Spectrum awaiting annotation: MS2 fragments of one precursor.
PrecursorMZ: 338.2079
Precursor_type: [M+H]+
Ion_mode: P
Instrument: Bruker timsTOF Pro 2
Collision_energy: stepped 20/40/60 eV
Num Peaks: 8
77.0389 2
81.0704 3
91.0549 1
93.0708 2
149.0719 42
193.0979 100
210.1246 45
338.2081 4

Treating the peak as [M+H]+ leaves a neutral of 338.2079 - 1.0073 = 337.2006 Da.
Formula: C17H27N3O4, +1.4 ppm, RDBE 6 (one of 25 candidates at 10 ppm).
Assigned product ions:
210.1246 C10H16N3O2+, loss of C7H12O2
193.0979 C10H13N2O2+, loss of C7H15NO2
149.0719 C8H9N2O+, loss of C9H19NO3
Substructure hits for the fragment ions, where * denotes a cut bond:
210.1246 *NC(=O)c1nn(C)c2c1CC(C)OC2C
193.0979 *C(=O)c1nn(C)c2c1CC(C)OC2C
Match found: C17H27N3O4 / CC1Cc2c(C(=O)NC3(CCO)CCOCC3)nn(C)c2C(C)O1
